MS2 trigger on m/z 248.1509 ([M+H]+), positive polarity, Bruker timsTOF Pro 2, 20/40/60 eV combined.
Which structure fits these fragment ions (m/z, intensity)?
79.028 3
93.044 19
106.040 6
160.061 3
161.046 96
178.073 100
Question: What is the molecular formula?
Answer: C12H17N5O
Question: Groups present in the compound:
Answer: amide, pyrimidine
Question: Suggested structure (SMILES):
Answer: CCC(C)(C)NC(=O)c1nc2nccc(C)n2n1
Question: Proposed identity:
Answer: 7-methyl-N-(2-methylbutan-2-yl)-[1,2,4]triazolo[1,5-a]pyrimidine-2-carboxamide
